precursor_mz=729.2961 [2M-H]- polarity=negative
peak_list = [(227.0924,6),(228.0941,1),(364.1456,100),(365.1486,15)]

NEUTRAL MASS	365.1522
FORMULA	C16H23N5O3S
INSTRUMENT	Bruker timsTOF Pro 2
COLLISION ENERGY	stepped 20/40/60 eV
CCS	255.2
